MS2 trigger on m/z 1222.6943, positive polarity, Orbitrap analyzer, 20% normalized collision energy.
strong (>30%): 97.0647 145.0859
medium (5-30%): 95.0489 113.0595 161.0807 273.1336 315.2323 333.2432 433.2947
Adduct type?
[M+NH4]+
Formula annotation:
C60H100O24
Fragmentation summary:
433.2947 C26H41O5+, 333.2432 C21H33O3+, 97.0647 C6H9O+
SMILES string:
CC=C(C)C(=O)OC(C)C1CCC2(O)C3CCC4CC(OC5CC(OC)C(OC6CC(OC)C(OC7CC(OC)C(OC8OC(C)C(OC9OC(CO)C(O)C(O)C9O)C(OC)C8O)C(C)O7)C(C)O6)C(C)O5)CCC4(C)C3C(O)C(O)C12C
